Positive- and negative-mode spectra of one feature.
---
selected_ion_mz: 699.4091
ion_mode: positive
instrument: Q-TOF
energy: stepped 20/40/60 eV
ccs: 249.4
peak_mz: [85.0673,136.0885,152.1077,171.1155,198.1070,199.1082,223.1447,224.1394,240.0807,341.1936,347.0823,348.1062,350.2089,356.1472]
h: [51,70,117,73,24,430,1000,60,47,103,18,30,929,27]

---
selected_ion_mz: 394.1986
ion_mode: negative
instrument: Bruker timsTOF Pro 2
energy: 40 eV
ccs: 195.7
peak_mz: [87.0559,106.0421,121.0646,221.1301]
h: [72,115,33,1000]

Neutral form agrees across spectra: 349.2009 from 699.4091 as [2M+H]+, 349.2004 from 394.1986 as [M+HCOO]-.
{"formula": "C18H27N3O4", "fragments": "from the [M+HCOO]- precursor, 221.1301 C12H17N2O2-, 121.0646 C8H9O-, 87.0559 C3H7N2O-", "smiles": "COc1ccc(CCNC(=O)C(C)NC(=O)NCC2CCCO2)cc1", "name": "(2S)-N-[2-(4-methoxyphenyl)ethyl]-2-({[(oxolan-2-yl)methyl]carbamoyl}amino)propanamide"}
